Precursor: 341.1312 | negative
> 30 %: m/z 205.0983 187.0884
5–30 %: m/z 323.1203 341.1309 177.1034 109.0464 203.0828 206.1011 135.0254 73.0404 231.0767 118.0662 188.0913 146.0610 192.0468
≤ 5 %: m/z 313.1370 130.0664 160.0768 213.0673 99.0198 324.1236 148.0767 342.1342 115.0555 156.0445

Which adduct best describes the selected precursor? [M-H]-
Formula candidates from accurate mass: C19H19FN2O3 (+1.5 ppm), C10H24FN6O2PS (-5.4 ppm), C14H22N4O4S (+6.7 ppm), C10H23ClN6O5 (-9.8 ppm); 66 CHNOPSFCl formulas within 10 ppm
Elemental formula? C19H19FN2O3
Label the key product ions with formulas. 323.1203 C19H16FN2O2-, 205.0983 C11H13N2O2-, 203.0828 C11H11N2O2-, 177.1034 C10H13N2O-, 109.0464 C7H6F-
Substructure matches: amide; alcohol; benzene ring; aryl fluoride
Propose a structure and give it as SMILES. O=C(Cc1cccc(F)c1)NCC(=O)NC1c2ccccc2CC1O
MS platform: Bruker timsTOF Pro 2
Which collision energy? 20/40/60 eV combined
Collision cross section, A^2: 185.5
